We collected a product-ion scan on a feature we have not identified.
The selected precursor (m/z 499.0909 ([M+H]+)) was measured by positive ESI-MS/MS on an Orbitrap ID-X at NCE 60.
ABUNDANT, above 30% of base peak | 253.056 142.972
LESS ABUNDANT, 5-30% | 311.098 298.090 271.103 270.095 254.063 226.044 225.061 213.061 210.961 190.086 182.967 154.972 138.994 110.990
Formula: C25H23ClN2O3S2
Smiles: O=C1NC(c2ccc(N3CCOCC3)cc2)(c2ccsc2)CC(O)=C1Sc1ccccc1Cl
Name: GNE-140
